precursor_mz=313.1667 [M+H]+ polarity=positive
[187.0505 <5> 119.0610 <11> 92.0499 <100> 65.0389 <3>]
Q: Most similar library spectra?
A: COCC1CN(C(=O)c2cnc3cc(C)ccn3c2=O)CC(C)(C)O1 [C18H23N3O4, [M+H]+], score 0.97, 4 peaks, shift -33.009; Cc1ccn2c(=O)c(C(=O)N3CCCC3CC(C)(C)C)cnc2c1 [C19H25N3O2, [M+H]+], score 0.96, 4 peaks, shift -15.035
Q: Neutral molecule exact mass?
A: 312.1586
Q: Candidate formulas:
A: C17H20N4O2 (+2.6 ppm), C13H28O6S (-4.0 ppm), C14H24ClF3N2 (+4.5 ppm), C15H30Cl2O2 (-9.2 ppm), C11H25ClN4O4 (+9.6 ppm); 31 CHNOPSFCl formulas within 10 ppm
Q: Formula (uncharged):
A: C17H20N4O2
Q: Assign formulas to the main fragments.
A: 187.0505 C10H7N2O2+, 119.0610 C7H7N2+, 92.0499 C6H6N+, 65.0389 C5H5+
Q: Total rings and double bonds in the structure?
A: 10
Q: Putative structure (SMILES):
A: Cc1ccn2c(=O)c(C(=O)N3C4CCNCC3CC4)cnc2c1
Q: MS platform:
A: Bruker timsTOF Pro 2
Q: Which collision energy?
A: 60 eV
Q: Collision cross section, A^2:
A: 174.1
